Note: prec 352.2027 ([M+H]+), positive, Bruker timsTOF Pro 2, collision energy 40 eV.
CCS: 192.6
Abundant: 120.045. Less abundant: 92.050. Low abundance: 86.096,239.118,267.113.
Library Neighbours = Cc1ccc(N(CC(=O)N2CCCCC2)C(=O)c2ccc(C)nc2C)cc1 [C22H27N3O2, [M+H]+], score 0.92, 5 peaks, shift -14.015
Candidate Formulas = C13H27ClFN7O (+1.3 ppm), C21H25N3O2 (+2.1 ppm), C14H22FN9O (+6.5 ppm), C16H23F2N7 (-8.2 ppm), C26H25N (-9.3 ppm); 32 CHNOPSFCl formulas within 10 ppm
Formula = C21H25N3O2
Fragments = 120.045 C7H6NO+, 92.050 C6H6N+
Smiles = Cc1ccc(N(CC(=O)N2CCCCC2)C(=O)c2ccc(C)nc2)cc1
